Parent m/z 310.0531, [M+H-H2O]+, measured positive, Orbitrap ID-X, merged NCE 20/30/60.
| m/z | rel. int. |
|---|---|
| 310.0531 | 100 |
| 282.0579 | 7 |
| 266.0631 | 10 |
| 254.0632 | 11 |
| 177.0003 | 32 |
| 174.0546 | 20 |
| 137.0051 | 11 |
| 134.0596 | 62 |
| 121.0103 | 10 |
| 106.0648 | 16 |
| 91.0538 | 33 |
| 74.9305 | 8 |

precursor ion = C17H12NO3S+
formula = C17H13NO4S
groups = carboxylic acid, benzene ring, pyridine
smiles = Cn1c(=O)c(Sc2ccccc2C(=O)O)c(O)c2ccccc21
name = 2-[(1,2-Dihydro-4-hydroxy-1-methyl-2-oxo-3-quinolinyl)thio]benzoic acid
